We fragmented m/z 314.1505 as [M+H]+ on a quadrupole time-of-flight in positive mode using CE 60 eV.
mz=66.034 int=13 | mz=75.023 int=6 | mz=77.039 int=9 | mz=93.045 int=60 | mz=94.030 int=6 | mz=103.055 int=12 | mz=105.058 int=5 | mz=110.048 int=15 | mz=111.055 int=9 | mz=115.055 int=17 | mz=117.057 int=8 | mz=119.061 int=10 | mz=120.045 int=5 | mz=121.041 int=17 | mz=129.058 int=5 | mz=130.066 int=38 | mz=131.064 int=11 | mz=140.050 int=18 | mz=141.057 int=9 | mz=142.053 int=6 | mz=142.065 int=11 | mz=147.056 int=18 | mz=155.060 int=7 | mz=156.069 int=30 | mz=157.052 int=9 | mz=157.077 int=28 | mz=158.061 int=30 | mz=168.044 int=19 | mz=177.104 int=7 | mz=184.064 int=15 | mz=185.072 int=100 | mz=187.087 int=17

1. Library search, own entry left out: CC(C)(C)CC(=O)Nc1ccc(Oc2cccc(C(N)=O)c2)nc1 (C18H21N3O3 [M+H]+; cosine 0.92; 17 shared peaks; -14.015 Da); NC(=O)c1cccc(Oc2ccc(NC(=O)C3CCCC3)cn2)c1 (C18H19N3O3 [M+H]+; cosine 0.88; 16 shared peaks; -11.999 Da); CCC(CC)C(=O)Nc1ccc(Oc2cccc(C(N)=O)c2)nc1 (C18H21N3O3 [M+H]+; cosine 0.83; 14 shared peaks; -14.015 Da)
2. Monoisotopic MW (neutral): 313.1426
3. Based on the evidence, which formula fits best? C17H19N3O3
4. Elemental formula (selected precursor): C17H20N3O3+
5. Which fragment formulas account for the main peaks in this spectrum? 185.072 C11H9N2O+, 168.044 C11H6NO+, 158.061 C10H8NO+, 157.077 C10H9N2+, 156.069 C10H8N2+, 147.056 C8H7N2O+, 140.050 C10H6N+, 93.045 C5H5N2+
6. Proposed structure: CCC(C)C(=O)Nc1ccc(Oc2cccc(C(N)=O)c2)nc1
